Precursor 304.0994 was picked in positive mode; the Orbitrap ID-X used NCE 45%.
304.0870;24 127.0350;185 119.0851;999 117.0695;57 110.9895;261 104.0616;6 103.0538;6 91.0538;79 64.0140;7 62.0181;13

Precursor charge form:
[M+H]+
Calc. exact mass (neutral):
303.0929
Formula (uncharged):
C16H17NO3S
Deduced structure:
c1(C(C)NC(=O)COC(=O)c2cccs2)ccc(C)cc1
